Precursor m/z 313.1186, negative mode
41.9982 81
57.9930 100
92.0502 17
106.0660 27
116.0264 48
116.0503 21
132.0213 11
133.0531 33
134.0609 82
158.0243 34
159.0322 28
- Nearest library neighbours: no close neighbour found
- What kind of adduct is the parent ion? [M-H]-
- Neutral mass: 314.1267
- Possible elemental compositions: C11H19N6O3P (+0.8 ppm), C11H27N2O2PS2 (+2.3 ppm), C17H18N2O4 (-2.5 ppm), C8H20FN6O4P (-2.8 ppm), C10H23FN4O2S2 (+3.9 ppm); 22 CHNOPSFCl formulas within 5 ppm
- Identify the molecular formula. C17H18N2O4
- Assigned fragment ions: 134.0609 C8H8NO-, 57.9930 CNO2-, 41.9982 CNO-
- Deduced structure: O=C(NO)c1ccc(CC(=O)N(CCO)c2ccccc2)cc1
- Identified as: HPOB
- Instrument: Orbitrap ID-X
- Collision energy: 60% (normalized)
